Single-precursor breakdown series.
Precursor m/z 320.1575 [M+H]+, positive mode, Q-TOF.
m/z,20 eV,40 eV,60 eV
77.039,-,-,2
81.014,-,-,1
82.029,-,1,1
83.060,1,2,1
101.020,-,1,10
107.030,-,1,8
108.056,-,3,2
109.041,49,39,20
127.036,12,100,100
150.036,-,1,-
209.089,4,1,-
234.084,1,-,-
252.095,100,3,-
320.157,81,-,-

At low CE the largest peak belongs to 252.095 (C12H12F2N3O+); by high CE, 127.036 (C7H5F2+) is largest.
Question: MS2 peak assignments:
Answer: 252.095 C12H12F2N3O+, 127.036 C7H5F2+, 109.041 C5H5N2O+
Question: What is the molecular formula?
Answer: C17H19F2N3O
Question: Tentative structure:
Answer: Cn1cc(C(=O)N(Cc2cc(F)ccc2F)C2CCCC2)cn1
